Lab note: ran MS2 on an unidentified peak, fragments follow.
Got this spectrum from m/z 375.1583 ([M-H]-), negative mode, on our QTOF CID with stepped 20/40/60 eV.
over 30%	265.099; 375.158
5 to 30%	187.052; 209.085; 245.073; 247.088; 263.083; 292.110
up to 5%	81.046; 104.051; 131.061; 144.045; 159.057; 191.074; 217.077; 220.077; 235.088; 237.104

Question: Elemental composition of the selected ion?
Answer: C20H19N6O2-
Question: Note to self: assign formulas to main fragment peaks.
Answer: 265.099 C16H13N2O2-; 247.088 C16H11N2O-; 187.052 C10H7N2O2-
Question: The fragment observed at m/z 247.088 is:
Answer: C16H11N2O-
Question: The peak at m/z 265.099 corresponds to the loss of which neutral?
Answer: C4H6N4
Question: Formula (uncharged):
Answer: C20H20N6O2
Question: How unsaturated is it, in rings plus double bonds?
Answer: 14
Question: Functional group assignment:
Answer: amide, benzene ring
Question: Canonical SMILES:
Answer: c1cccc(C(=O)Nc2cc(C(=O)NCc3nnnn3C3CC3)ccc2C)c1
Question: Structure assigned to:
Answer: 3-benzamido-N-[(1-cyclopropyl-1H-1,2,3,4-tetrazol-5-yl)methyl]-4-methylbenzamide
